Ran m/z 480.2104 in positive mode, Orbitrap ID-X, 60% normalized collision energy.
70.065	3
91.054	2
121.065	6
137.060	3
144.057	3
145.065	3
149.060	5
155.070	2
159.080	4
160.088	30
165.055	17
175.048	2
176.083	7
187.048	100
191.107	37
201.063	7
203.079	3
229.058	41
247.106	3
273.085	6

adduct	[M+H]+
formula	C24H28F3N3O4
fragments	229.058 C10H8F3N2O+, 201.063 C9H8F3N2+, 191.107 C12H15O2+, 187.048 C8H6F3N2+, 121.065 C8H9O+
groups	methoxy, aniline nitrogen, urea, benzene ring, morpholine, pyrrolidine, trifluoromethyl
smiles	COc1ccc(C2CCCN2C(=O)Nc2cc(C(F)(F)F)ccc2N2CCOCC2)cc1OC
